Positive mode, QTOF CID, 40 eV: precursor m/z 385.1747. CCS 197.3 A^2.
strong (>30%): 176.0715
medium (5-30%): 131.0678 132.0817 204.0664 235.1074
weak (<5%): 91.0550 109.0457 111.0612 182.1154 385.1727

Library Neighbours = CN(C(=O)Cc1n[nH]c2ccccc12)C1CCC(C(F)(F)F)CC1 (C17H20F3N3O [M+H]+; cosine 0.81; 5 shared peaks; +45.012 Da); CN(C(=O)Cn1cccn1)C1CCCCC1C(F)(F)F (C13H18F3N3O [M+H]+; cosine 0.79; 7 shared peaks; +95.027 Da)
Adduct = [M+H]+
Candidate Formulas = C10H26ClN10O2P (+2.1 ppm), C19H23F3N2O3 (+3.5 ppm), C15H26F2N2O7 (-8.8 ppm), C17H22F6N2O (+9.9 ppm); 94 CHNOPSFCl formulas within 10 ppm
Formula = C19H23F3N2O3
Fragments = 235.1074 C12H15N2O3+, 204.0664 C11H10NO3+, 131.0678 C7H9F2+
Smiles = CN(C(=O)Cc1ccc(N2CCOC2=O)cc1)C1CCC(C(F)(F)F)CC1
